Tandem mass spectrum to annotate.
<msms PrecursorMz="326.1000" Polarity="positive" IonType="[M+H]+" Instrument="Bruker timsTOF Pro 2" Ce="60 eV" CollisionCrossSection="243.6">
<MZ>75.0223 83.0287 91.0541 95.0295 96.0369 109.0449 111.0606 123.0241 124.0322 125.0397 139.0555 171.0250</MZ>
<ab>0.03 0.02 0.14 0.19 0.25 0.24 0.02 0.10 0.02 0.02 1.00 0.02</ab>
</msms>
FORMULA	C16H14F3NO3
SMILES	COc1ccc(CNC(=O)c2ccccc2OC(F)F)c(F)c1
NAME	2-(difluoromethoxy)-N-[(2-fluoro-4-methoxyphenyl)methyl]benzamide
